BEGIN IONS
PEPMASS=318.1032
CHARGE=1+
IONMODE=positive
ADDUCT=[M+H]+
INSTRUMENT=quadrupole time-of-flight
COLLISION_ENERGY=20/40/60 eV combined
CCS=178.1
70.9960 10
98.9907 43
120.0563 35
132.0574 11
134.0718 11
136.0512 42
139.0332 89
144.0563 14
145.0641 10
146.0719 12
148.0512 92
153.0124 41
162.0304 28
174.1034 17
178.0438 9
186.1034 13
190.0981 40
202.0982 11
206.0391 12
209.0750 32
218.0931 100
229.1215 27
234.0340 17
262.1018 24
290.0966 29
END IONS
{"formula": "C14H15N5O2S", "smiles": "Cc1nnsc1C(=O)N1CC(C)(C)C(=O)Nc2ccncc21"}
